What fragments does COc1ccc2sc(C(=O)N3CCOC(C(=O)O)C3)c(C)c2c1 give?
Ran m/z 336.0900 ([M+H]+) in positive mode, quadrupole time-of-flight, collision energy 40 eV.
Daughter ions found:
134.0186 = 7, 162.0139 = 6, 177.0373 = 28, 190.0083 = 2, 205.0321 = 100, 207.0299 = 6
CCS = 174.9
